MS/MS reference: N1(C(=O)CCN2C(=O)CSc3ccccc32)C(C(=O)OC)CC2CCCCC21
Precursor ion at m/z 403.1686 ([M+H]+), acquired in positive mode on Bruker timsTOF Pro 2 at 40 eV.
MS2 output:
mz, Abundance
117.058, 4
124.113, 8
150.038, 99
152.034, 5
166.033, 12
178.033, 100
178.123, 9
180.029, 5
184.134, 5
220.043, 37
222.041, 2
CCS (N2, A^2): 196.1
